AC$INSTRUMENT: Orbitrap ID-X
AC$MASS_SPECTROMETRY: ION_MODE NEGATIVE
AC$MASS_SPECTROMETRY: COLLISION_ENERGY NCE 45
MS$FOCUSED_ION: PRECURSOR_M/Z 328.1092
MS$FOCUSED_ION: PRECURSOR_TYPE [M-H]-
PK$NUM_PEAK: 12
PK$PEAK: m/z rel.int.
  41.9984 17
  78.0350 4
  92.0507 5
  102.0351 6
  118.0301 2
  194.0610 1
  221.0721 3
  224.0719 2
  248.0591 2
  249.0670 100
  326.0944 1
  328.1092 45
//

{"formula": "C20H15N3O2", "smiles": "O=C(Nc1ccc(N2Cc3ccccc3C2=O)cc1)c1cccnc1"}
